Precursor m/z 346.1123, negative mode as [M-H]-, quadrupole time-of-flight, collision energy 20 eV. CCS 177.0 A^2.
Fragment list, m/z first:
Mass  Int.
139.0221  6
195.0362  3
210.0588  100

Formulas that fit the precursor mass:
C18H21NO4S (+1.3 ppm), C12H24Cl2FN3O3 (+4.9 ppm), C10H20ClF2N5O4 (+6.9 ppm), C15H23Cl2N3O2 (+8.2 ppm), C15H17N5O5 (-9.8 ppm); 72 CHNOPSFCl formulas within 10 ppm
Q: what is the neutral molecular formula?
C18H21NO4S
2D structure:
COc1ccc(SC(C)C(=O)NCc2ccc(O)c(OC)c2)cc1
What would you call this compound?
N-[(4-hydroxy-3-methoxyphenyl)methyl]-2-[(4-methoxyphenyl)sulfanyl]propanamide
